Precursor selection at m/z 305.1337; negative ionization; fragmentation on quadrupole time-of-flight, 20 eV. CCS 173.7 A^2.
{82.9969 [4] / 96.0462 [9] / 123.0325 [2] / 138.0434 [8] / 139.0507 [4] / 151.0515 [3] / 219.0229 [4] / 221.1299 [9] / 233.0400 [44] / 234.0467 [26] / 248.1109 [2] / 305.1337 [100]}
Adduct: [M-H]-
Candidate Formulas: C14H16F2N6 (+1.7 ppm), C16H22N2O2S (+2.5 ppm), C13H20F6O (-2.8 ppm), C8H18F4N6O2 (-5.7 ppm), C18H23ClO2 (+7.6 ppm); 32 CHNOPSFCl formulas within 10 ppm
Formula: C16H22N2O2S
Precursor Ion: C16H21N2O2S-
Fragments: 234.0467 C11H10N2O2S-, 233.0400 C11H9N2O2S-, 221.1299 C12H17N2O2-, 219.0229 C10H7N2O2S-, 139.0507 C6H7N2O2-, 138.0434 C6H6N2O2-, 96.0462 C5H6NO-, 82.9969 C4H3S-
Smiles: CCC(CC)C(NC(=O)c1c(C)noc1C)c1cccs1
